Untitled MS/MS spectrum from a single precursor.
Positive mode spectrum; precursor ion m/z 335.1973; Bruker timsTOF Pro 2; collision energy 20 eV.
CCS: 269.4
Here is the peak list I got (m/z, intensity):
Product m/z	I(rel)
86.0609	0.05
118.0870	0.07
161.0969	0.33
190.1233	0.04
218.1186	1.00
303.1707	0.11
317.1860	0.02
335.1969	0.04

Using [M+H]+, the arithmetic 335.1973 - 1.0073 gives 334.1900 Da for M.
28 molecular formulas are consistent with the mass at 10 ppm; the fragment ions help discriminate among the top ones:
C11H26N8O2S +0.2 ppm, 76%
C18H26N2O4 +2.3 ppm, 100%
C16H23FN6O -5.1 ppm, 26%
C12H27N6O3P +5.4 ppm, 77%
C11H23FN8O3 +6.9 ppm, 79%
C18H26N2O4 explains the most fragment signal, so it is taken as the formula (+2.3 ppm, 7 rings plus double bonds).
Going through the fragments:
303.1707 C17H23N2O3+, loss of methanol (CH4O)
218.1186 C13H16NO2+, loss of C5H11NO2
190.1233 C12H16NO+, loss of C6H11NO3
161.0969 C11H13O+, loss of C7H14N2O3
118.0870 C5H12NO2+, loss of C13H15NO2
86.0609 C4H8NO+, loss of C14H19NO3
Structural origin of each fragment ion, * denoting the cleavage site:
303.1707 *C1CN(C(=O)CNC(=O)c2ccc(C(C)(C)C)cc2)CCO1
218.1186 *C(=O)CNC(=O)c1ccc(C(C)(C)C)cc1
190.1233 *CNC(=O)c1ccc(C(C)(C)C)cc1
161.0969 *C(=O)c1ccc(C(C)(C)C)cc1
Taken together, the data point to COC1CN(C(=O)CNC(=O)c2ccc(C(C)(C)C)cc2)CCO1 (C18H26N2O4).
